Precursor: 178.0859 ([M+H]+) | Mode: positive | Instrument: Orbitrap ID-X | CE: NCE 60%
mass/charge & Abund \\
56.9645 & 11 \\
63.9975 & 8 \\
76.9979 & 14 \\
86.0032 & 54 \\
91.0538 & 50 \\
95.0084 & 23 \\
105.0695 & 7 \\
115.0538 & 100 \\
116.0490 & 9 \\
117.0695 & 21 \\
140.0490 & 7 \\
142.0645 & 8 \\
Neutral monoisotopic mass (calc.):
177.0790
What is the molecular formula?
C10H11NO2
Formula, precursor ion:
C10H12NO2+
Top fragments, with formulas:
117.0695 C9H9+, 115.0538 C9H7+, 91.0538 C7H7+
Which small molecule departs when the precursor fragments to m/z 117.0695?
CH3NO2
Which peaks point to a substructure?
91.0538 = benzyl/tropylium
Substructures:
carboxylic acid, secondary amine, benzene ring
Annotated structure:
O=C(O)c1cccc2c1CCNC2
